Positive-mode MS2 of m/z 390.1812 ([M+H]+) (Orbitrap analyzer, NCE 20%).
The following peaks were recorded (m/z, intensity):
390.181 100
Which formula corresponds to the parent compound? C23H23N3O3.
